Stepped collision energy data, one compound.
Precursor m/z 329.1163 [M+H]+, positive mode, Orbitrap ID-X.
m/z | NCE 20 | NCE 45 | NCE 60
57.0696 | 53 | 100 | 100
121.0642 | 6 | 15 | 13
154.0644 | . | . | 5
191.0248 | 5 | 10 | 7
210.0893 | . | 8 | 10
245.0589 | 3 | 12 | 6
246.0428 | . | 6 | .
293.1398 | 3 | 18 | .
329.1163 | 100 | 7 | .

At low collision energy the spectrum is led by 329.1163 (C17H18ClN4O+); at high energy, 57.0696 (C4H9+) takes over.
Fragments	293.1398 C17H17N4O+, 245.0589 C12H10ClN4+, 57.0696 C4H9+
Formula	C17H17ClN4O
Smiles	CC(C)(C)C(=O)Nc1cc2nn(-c3ccccc3)nc2cc1Cl
Name	N-(6-chloro-2-phenyl-2H-1,2,3-benzotriazol-5-yl)-2,2-dimethylpropanamide
